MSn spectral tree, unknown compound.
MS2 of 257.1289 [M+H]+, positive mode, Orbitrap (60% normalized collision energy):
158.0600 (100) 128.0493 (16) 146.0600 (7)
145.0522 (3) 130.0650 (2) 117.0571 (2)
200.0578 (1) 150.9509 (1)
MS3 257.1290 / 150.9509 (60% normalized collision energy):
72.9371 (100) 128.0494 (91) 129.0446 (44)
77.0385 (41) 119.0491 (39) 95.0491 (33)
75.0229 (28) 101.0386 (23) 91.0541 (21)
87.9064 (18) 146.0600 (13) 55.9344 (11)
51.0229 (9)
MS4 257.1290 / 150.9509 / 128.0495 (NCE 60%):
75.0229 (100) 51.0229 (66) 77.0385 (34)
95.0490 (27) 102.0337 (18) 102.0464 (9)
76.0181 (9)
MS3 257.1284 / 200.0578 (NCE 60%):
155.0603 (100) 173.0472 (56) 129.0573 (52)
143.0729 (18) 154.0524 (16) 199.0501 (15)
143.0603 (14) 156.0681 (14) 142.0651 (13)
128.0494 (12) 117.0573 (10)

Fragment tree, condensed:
C15H17N2O2+, minus C4H9 gives C11H8N2O2+
Based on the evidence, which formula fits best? C15H16N2O2. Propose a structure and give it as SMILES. CC1CN(C(=O)COc2cccc3cccnc23)C1.
